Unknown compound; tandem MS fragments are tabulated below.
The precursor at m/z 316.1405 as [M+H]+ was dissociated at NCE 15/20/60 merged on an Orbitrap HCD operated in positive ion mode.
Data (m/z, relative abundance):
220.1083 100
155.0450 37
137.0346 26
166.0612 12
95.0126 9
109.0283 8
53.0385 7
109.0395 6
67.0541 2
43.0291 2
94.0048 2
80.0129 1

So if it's [M+H]+, the molecule itself is 316.1405 - 1.0073 = 315.1332 Da.
A 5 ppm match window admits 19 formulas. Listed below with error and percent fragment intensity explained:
C15H17N5O3 +0.3 ppm, 100%
C10H18ClN9O +3.0 ppm, 100%
C12H18FN5O4 -3.4 ppm, 100%
C13H22N3O4P -5.0 ppm, 100%
Parsimony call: C15H17N5O3 (+0.3 ppm, RDBE 10) beats C10H18ClN9O, which covers the fragments equally but needs more heteroatom kinds.
Fragment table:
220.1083 C11H14N3O2+, loss of C4H4N2O
166.0612 C7H8N3O2+, loss of C8H10N2O
137.0346 C6H5N2O2+, loss of C9H13N3O
109.0283 C6H5O2+, loss of C9H13N5O
53.0385 C4H5+, loss of C11H13N5O3
Structural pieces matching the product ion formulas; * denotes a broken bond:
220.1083 *C1CCCN(C(=O)c2ccc(=O)n(C)n2)C1
137.0346 *C(=O)c1ccc(=O)n(C)n1
Output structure Cn1nc(C(=O)N2CCCC(Oc3cccnn3)C2)ccc1=O, formula C15H17N5O3.
